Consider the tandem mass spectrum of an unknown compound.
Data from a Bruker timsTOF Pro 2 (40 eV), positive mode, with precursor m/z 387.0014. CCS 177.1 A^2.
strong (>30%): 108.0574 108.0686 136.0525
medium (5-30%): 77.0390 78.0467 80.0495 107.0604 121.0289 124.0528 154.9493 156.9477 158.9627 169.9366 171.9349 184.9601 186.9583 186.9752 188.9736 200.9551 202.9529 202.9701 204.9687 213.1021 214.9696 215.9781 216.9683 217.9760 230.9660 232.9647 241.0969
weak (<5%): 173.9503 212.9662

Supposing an [M+H]+ ion, M works out to 387.0014 - 1.0073 = 385.9941 Da.
Allowing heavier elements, C14H15BrN2O4S fits at +1.4 ppm (RDBE 8).
Can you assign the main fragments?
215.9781 C8H9BrO2+, loss of C6H7N2O2S
200.9551 C7H6BrO2+, loss of C7H10N2O2S
184.9601 C7H6BrO+, loss of C7H10N2O3S
154.9493 C6H4Br+, loss of C8H12N2O4S
136.0525 C8H8O2+, loss of C6H8BrN2O2S
108.0686 C6H8N2+, loss of C8H8BrO4S
108.0574 C7H8O+, loss of C7H8BrN2O3S
Structural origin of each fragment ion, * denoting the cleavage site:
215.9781 *c1cc(OC)c(Br)cc1OC
136.0525 *c1cc(OC)c(*)cc1OC
108.0686 *Nc1ncccc1C
Taken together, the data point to c1(NS(=O)(=O)c2cc(OC)c(Br)cc2OC)ncccc1C (C14H15BrN2O4S).
Remember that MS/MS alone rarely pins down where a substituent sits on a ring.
